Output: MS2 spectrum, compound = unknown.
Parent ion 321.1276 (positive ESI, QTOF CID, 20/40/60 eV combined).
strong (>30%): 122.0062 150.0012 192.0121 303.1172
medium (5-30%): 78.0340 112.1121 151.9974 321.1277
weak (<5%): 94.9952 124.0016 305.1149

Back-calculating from [M+H]+, 321.1276 - 1.0073 yields a neutral mass of 320.1203 Da.
The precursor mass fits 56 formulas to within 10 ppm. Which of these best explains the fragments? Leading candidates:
C10H19F3N2O6 +2.5 ppm, 72%
C16H20N2O3S +2.7 ppm, 96%
C10H21N6O2PS +5.9 ppm, 69%
Highest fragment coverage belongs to C16H20N2O3S, which deviates by +2.7 ppm and has RDBE 8.
Identify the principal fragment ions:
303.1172 C16H19N2O2S+, loss of water (H2O)
192.0121 C9H6NO2S+, loss of C7H15NO
150.0012 C7H4NOS+, loss of C9H17NO2
122.0062 C6H4NS+, loss of C10H17NO3
78.0340 C5H4N+, loss of C11H17NO3S
Matched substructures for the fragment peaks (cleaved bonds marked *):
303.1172 *C(C)(C)C1CCN(C(=O)c2c(-c3cccs3)noc2C)C1
192.0121 *C(=O)c1c(-c2cccs2)noc1C
150.0012 *c1onc(-c2cccs2)c1*
Verdict: Cc1onc(-c2cccs2)c1C(=O)N1CCC(C(C)(C)O)C1 (formula C16H20N2O3S).
